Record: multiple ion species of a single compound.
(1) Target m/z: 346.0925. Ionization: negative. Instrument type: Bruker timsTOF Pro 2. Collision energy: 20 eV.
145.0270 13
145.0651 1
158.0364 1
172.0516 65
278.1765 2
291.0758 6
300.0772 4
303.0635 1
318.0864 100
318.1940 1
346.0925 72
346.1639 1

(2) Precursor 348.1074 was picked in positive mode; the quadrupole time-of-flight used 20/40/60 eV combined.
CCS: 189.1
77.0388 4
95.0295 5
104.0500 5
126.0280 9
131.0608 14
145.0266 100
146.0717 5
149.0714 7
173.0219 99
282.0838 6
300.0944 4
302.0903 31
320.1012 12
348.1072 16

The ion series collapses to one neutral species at 347.0998 from 346.0925 as [M-H]-, 347.1001 from 348.1074 as [M+H]+.
{"formula": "C16H12F3N5O", "fragments": "from the [M-H]- precursor, 145.0270 C7H4F3-", "smiles": "Cc1ccc(-n2cnnn2)cc1NC(=O)c1ccc(C(F)(F)F)cc1"}
